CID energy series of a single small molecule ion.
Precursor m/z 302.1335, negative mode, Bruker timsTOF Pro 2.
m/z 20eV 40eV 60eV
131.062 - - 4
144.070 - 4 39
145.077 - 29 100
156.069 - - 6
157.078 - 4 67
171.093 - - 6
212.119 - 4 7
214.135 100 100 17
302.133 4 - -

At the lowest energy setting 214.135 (C13H16N3-) is the base peak; at the highest, 145.077 (C9H9N2-) is.
1. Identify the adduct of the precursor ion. [M-H]-
2. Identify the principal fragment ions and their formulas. 214.135 C13H16N3-; 157.078 C10H9N2-; 145.077 C9H9N2-; 144.070 C9H8N2-
3. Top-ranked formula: C16H21N3OS
4. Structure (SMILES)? CSCC(=O)N1CCCC(c2nc3cc(C)ccc3[nH]2)C1
5. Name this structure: 1-[3-(5-methyl-1H-1,3-benzodiazol-2-yl)piperidin-1-yl]-2-(methylsulfanyl)ethan-1-one
